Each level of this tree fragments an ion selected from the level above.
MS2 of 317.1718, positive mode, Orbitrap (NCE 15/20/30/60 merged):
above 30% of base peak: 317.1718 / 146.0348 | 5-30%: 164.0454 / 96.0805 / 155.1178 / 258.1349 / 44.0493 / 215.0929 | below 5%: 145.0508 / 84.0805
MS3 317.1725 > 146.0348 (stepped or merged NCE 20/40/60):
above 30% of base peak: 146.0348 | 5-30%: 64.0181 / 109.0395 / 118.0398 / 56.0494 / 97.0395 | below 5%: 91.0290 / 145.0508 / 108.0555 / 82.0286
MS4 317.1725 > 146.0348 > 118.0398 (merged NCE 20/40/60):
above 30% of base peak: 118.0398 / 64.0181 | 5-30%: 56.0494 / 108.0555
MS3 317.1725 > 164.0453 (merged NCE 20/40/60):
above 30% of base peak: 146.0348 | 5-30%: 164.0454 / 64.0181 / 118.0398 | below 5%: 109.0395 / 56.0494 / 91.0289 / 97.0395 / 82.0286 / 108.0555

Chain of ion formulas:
C15H21N6O2+ -(C8H17N3O)-> C7H4N3O+ -(CO)-> C6H4N3+
adduct	[M+H]+
formula	C15H20N6O2
smiles	CNC(=O)CN1CCC(NC(=O)c2cnn3cccnc23)CC1
